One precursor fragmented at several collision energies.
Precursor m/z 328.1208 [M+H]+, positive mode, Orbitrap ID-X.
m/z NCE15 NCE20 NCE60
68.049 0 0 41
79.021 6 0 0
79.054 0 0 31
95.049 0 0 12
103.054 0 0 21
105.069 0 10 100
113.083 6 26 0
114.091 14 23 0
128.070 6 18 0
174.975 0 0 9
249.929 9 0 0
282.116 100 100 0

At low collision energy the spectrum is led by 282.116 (C14H20NO3S+); at high energy, 105.069 (C8H9+) takes over.
{"formula": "C15H21NO5S", "smiles": "CCc1ccccc1S(=O)(=O)NC(CC1CCOC1)C(=O)O"}
